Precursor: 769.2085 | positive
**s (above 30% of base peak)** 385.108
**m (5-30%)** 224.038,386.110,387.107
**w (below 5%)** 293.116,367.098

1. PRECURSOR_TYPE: [2M+H]+
2. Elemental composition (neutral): C17H16N6O3S
3. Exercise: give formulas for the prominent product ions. 385.108 C17H17N6O3S+, 224.038 C10H10NO3S+
4. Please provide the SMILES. c1(NC(=O)c2cccc(N3CCCS3(=O)=O)c2)nnc(-c2ccccn2)[nH]1
5. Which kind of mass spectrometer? Bruker timsTOF Pro 2
6. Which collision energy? stepped 20/40/60 eV
7. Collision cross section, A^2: 266.9
